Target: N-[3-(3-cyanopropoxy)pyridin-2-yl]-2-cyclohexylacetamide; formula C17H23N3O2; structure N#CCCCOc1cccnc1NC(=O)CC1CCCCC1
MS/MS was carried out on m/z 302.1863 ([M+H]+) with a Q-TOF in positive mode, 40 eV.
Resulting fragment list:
#1 (97.102 5) C7H13+
#2 (110.048 15) C5H6N2O+
#3 (111.056 44) C5H7N2O+
#4 (161.072 4) C9H9N2O+
#5 (178.098 100) C9H12N3O+
